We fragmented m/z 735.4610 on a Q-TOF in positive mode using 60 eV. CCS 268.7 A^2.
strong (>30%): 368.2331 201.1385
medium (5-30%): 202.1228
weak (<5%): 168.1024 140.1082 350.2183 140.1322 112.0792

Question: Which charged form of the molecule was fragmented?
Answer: [2M+H]+
Question: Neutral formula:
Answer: C22H29N3O2
Question: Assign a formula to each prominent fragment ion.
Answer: 368.2331 C22H30N3O2+; 201.1385 C13H17N2+; 168.1024 C9H14NO2+
Question: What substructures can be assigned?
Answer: amide, benzene ring, pyridine, piperidine
Question: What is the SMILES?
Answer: CCC(=O)N1CCCC(C(=O)Nc2c(C(C)C)c(C)nc3ccccc23)C1
